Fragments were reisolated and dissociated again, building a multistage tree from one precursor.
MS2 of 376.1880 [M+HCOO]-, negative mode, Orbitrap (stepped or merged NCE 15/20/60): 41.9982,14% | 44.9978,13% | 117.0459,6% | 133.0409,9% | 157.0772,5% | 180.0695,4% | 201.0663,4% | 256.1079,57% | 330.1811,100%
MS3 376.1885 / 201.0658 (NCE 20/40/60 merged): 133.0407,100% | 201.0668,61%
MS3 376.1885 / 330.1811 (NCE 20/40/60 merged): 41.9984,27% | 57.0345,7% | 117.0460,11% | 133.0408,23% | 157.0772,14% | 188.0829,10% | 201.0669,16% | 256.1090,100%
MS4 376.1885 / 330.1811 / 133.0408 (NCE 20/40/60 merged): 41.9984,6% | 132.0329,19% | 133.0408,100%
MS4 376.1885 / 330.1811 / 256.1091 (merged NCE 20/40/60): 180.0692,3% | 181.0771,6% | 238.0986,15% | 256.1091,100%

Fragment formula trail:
C19H26N3O5-, minus C8H17NO3 gives C11H9N2O2-
C19H26N3O5-, minus CH2O2 gives C18H24N3O3-, minus C11H19NO2 gives C7H5N2O-
C19H26N3O5-, minus CH2O2 gives C18H24N3O3-, minus C4H10O gives C14H14N3O2-
Question: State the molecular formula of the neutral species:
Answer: C18H25N3O3
Question: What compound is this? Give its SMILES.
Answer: CC(C)(C)OC(=O)N1CC(Nc2ccccc2NC(=O)C2CC2)C1
